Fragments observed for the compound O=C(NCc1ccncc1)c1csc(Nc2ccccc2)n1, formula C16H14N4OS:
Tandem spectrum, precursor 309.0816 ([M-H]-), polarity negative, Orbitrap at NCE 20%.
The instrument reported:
{133.0401 24 "C7H5N2O-"; 174.0665 21; 175.0327 153 "C9H7N2S-"; 309.0806 1000 "C16H13N4OS-"}
